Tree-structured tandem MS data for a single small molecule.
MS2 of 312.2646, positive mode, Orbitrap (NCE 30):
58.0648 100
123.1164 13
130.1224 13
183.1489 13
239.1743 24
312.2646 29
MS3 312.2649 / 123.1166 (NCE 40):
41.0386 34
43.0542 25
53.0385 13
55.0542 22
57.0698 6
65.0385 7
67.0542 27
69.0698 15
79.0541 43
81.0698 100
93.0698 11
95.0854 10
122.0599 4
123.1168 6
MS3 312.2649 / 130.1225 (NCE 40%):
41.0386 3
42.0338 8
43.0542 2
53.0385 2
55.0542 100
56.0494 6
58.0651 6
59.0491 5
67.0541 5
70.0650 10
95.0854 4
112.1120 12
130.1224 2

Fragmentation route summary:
C17H34N3O2+, minus C8H19N3O2 gives C9H15+
C17H34N3O2+, minus C10H18N2O gives C7H16NO+
Q: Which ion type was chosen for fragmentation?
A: [M+H]+
Q: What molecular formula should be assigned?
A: C17H33N3O2
Q: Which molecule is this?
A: 2,2,6-trimethyl-N-(2,2,6,6-tetramethylpiperidin-4-yl)morpholine-4-carboxamide
Q: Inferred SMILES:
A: CC1CN(C(=O)NC2CC(C)(C)NC(C)(C)C2)CC(C)(C)O1
